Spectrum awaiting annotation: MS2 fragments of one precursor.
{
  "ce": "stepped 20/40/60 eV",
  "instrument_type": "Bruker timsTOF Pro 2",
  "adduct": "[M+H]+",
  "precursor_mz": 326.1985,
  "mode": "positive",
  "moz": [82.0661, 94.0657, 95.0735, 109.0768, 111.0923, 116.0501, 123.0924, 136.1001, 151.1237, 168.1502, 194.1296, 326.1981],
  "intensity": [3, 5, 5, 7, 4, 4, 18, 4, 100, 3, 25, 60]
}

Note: [M+H]+ assumed; M = 326.1985 - 1.0073 = 325.1912 Da.
Filtering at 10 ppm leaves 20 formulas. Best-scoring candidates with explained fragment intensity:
C15H24FN5O2 -0.6 ppm, 98%
C16H28N3O2P -2.1 ppm, 98%
C18H23N5O +3.0 ppm, 98%
Candidate C18H23N5O preferred (+3.0 ppm, RDBE 10); candidates such as C15H24FN5O2 achieve the same coverage only with more heteroatom kinds.
Fragment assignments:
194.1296 C10H16N3O+, loss of C8H8N2
151.1237 C9H15N2+, loss of C9H9N3O
123.0924 C7H11N2+, loss of C11H13N3O
116.0501 C8H6N+, loss of C10H18N4O
111.0923 C6H11N2+, loss of C12H13N3O
109.0768 C6H9N2+, loss of C12H15N3O
94.0657 C6H8N+, loss of C12H16N4O
Formula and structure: C18H23N5O; Cc1nn(C)c(C)c1CC(C)NC(=O)NCc1cccc(C#N)c1
